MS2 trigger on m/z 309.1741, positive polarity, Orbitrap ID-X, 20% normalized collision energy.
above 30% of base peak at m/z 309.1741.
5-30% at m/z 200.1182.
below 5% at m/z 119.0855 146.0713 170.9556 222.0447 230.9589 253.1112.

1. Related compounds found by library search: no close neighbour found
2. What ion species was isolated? [M+H]+
3. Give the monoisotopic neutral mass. 308.1671
4. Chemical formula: C15H24N4OS
5. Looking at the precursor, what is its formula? C15H25N4OS+
6. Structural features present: amide, thioether, pyrrolidine, pyrimidine
7. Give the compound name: N-tert-butyl-1-[6-methyl-2-(methylsulfanyl)pyrimidin-4-yl]pyrrolidine-3-carboxamide
8. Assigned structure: CSc1nc(C)cc(N2CCC(C(=O)NC(C)(C)C)C2)n1
